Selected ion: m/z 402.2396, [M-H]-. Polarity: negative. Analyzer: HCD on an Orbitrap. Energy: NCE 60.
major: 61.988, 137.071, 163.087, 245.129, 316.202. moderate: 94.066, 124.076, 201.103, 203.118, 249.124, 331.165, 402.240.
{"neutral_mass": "403.2471", "formula": "C22H33N3O4", "smiles": "Cc1[nH]c(C(=O)N2CCC(CC(=O)N3CCCC3)CC2)c(C)c1C(=O)OC(C)C", "name": "PROPAN-2-YL 2,4-DIMETHYL-5-{4-[2-OXO-2-(PYRROLIDIN-1-YL)ETHYL]PIPERIDINE-1-CARBONYL}-1H-PYRROLE-3-CARBOXYLATE"}
